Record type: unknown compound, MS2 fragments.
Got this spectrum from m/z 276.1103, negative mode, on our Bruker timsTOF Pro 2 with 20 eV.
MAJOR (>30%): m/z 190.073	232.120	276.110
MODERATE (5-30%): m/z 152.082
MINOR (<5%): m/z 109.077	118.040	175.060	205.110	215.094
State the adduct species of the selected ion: [M-H]-
How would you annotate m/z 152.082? C7H10N3O-
Which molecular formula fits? C12H15N5O3
Functional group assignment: carboxylic acid; amide; pyrazole
Annotation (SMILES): CC(C)n1ccc(C(=O)Nc2cnn(CC(=O)O)c2)n1
